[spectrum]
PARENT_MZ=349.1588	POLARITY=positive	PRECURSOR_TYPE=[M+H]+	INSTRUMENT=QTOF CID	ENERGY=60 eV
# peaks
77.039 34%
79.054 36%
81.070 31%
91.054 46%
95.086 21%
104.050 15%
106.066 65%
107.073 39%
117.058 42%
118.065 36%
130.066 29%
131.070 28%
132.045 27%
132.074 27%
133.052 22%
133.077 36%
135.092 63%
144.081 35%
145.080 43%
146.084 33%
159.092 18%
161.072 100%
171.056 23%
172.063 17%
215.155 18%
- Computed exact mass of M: 348.1508
- Assign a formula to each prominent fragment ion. 161.072 C9H9N2O+, 135.092 C8H11N2+, 106.066 C7H8N+
- The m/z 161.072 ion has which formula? C9H9N2O+
- The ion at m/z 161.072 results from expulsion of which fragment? C9H16O2S
- Formula: C18H24N2O3S
- Rings/DBs: 8
- Structure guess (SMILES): Cc1ccc(NC(=O)CC2=CCCCC2)cc1N1CCCS1(=O)=O
